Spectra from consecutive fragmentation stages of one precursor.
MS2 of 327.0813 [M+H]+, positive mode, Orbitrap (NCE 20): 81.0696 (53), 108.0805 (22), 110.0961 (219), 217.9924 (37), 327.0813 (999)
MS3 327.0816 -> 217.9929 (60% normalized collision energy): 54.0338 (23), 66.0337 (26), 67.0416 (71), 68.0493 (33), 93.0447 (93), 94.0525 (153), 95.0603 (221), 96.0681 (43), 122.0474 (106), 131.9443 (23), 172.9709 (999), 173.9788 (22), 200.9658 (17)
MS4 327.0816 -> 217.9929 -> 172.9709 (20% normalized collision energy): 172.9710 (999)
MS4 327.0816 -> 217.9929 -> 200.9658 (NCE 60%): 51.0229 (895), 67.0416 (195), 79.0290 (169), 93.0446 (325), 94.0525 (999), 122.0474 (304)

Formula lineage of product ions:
C13H20BrN4O+ -(C7H11N)-> C6H9BrN3O+ -(CH3NO)-> C5H6BrN2+
C13H20BrN4O+ -(C7H11N)-> C6H9BrN3O+ -(H3N)-> C6H6BrN2O+
Give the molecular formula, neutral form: C13H19BrN4O. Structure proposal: Cn1ncc(Br)c1CC(=O)NC12CCCC1NCC2.
